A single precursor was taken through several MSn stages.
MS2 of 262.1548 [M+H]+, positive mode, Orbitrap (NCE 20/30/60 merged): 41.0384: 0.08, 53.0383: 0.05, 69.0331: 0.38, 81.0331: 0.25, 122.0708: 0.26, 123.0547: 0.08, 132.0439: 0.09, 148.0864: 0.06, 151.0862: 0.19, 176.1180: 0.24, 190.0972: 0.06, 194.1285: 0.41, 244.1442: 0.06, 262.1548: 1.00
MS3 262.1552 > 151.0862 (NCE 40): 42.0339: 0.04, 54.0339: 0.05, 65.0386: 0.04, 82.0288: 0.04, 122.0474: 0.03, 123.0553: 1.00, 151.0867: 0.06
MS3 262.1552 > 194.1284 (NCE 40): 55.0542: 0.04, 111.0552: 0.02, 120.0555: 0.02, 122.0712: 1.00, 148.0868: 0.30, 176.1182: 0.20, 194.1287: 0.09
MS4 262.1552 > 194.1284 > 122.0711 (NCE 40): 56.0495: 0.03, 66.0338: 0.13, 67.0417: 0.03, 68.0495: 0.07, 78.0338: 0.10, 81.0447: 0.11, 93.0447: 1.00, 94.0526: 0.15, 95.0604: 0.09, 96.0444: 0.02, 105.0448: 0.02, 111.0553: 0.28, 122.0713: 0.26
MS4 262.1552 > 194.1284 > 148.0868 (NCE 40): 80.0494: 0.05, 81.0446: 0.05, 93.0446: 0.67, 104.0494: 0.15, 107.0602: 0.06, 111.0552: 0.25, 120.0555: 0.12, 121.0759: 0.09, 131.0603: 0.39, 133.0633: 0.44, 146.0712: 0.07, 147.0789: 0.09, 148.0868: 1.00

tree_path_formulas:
C14H20N3O2+ -(C6H9NO)-> C8H11N2O+
C14H20N3O2+ -(C4H4O)-> C10H16N3O+ -(C4H8O)-> C6H8N3+
C14H20N3O2+ -(C4H4O)-> C10H16N3O+ -(C2H6O)-> C8H10N3+
Question: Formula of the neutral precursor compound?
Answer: C14H19N3O2
Question: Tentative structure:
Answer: O=C(Nc1cccnc1N1CCC(O)CC1)C1CC1
